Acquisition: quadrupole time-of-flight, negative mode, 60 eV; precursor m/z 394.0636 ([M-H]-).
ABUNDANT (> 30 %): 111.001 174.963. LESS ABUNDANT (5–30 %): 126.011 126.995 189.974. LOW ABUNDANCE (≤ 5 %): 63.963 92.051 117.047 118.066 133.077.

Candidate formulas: C17H18ClN3O4S (+0.6 ppm), C16H18N3O5PS (+1.0 ppm), C10H9F4N9O4 (-1.2 ppm), C19H9N9S (+1.8 ppm), C18H19ClNO5P (+4.9 ppm); 188 CHNOPSFCl formulas within 10 ppm. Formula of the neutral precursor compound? C17H18ClN3O4S. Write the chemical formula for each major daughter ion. 189.974 C6H5ClNO2S-; 174.963 C6H4ClO2S-; 111.001 C6H4Cl-. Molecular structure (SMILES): c1cnc(CN2CCN(S(=O)(=O)c3cccc(Cl)c3)CC2)c(C(=O)O)c1.
